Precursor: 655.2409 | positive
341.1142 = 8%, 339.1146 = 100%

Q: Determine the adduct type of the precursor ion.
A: [2M+Na]+
Q: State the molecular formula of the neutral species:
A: C14H21FN2O3S
Q: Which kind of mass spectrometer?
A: Bruker timsTOF Pro 2
Q: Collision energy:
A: 20/40/60 eV combined
Q: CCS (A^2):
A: 239.1
